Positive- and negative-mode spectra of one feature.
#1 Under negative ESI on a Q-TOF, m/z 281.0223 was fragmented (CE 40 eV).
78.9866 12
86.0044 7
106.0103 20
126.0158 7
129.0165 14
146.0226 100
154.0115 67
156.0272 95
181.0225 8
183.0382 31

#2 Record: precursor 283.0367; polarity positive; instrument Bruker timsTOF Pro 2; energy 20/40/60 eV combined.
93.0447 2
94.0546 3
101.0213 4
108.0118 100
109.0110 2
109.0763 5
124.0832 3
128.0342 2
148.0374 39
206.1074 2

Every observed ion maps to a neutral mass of 282.0296 from 281.0223 as [M-H]-; 282.0294 from 283.0367 as [M+H]+.
1. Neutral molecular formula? C9H9F3N2O3S
2. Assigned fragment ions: from the [M+H]+ precursor, 148.0374 C6H5F3N+, 108.0118 C2H6NO2S+
3. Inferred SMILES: CS(=O)(=O)NCC(=O)Nc1ccc(F)c(F)c1F
